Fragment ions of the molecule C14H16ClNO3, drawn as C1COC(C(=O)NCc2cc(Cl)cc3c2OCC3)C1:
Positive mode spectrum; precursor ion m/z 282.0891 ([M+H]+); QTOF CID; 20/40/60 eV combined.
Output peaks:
71.049 4% C4H7O+
77.039 17% C6H5+
102.047 2% C8H6+
103.055 25% C8H7+
128.071 2% C6H10NO2+
131.050 3% C9H7O+
132.057 5%
139.032 31% C8H8Cl+
167.027 100% C9H8ClO+
CCS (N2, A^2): 162.3
